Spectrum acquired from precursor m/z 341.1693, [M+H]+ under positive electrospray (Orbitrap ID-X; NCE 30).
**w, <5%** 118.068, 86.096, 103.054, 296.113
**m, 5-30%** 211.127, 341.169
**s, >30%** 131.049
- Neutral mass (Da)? 340.1609
- PRECURSOR_FORMULA: C20H25N2OS+
- Assign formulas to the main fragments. 211.127 C11H19N2S+; 131.049 C9H7O+
- Interpret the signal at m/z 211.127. C11H19N2S+
- For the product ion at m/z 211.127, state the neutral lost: C9H6O
- Molecular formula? C20H24N2OS
- Double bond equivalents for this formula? 10
- Name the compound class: Phenylpropanoids and polyketides > Cinnamic acids and derivatives > Cinnamic acid amides
- Annotated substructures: amide; tertiary amine; thioether; benzene ring
- Canonical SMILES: CN(C)CCCSc1ccccc1NC(=O)C=Cc1ccccc1
- Give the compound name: Cinanserin
